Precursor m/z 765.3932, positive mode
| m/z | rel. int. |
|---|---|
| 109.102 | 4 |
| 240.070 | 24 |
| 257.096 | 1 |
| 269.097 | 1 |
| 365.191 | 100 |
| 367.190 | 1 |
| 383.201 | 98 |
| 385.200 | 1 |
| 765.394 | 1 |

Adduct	[2M+H]+
Formula	C19H30N2O4S
Fragments	240.070 C11H14NO3S+; 109.102 C8H13+
Smiles	CCCC1(O)CCN(C(=O)c2ccc(S(=O)(=O)NC(C)CC)cc2)CC1
Name	N-(butan-2-yl)-4-(4-hydroxy-4-propylpiperidine-1-carbonyl)benzene-1-sulfonamide
Instrument	Bruker timsTOF Pro 2
Collision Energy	20/40/60 eV combined
Ccs	281.7
